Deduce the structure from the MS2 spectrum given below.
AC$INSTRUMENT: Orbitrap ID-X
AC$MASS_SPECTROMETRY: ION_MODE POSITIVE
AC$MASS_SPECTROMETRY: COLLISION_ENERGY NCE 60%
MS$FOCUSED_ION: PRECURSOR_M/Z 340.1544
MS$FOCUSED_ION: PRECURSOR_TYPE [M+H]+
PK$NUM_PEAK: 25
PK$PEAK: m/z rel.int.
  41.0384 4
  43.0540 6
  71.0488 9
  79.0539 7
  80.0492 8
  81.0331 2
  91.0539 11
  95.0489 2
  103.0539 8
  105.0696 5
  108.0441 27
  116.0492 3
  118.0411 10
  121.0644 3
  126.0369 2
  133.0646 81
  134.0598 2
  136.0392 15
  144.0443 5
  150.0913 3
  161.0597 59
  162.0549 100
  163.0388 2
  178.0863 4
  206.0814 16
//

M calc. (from [M+H]+): 340.1544 - 1.0073 = 339.1471 Da
My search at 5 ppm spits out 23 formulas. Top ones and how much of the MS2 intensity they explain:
C20H21NO4 +0.2 ppm, 100%
C13H21N7O2S -1.8 ppm, 100%
C15H22ClN5O2 +2.7 ppm, 100%
Tie-break: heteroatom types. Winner C20H21NO4 (+0.2 ppm, RDBE 11); runner-up C13H21N7O2S needs more element kinds.
Interpreting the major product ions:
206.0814 C11H12NO3+, loss of C9H10O
162.0549 C9H8NO2+, loss of C11H14O2
161.0597 C10H9O2+, loss of C10H13NO2
136.0392 C7H6NO2+, loss of C13H16O2
133.0646 C9H9O+, loss of C11H13NO3
118.0411 C8H6O+, loss of C12H16NO3
108.0441 C6H6NO+, loss of C14H16O3
91.0539 C7H7+, loss of C13H15NO4; benzyl/tropylium
71.0488 C4H7O+, loss of C16H15NO3
Rough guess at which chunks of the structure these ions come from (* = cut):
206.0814 *Oc1ccc(NC(=O)CCC)cc1C(*)=O
162.0549 *Nc1ccc2c(c1)C(=O)CC(*)O2
161.0597 *C(=O)CC(*)c1ccc(OC)cc1
133.0646 *CC(*)c1ccc(OC)cc1
Our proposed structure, CCCC(=O)Nc1ccc2c(c1)C(=O)CC(c1ccc(OC)cc1)O2, matches the formula C20H21NO4.
The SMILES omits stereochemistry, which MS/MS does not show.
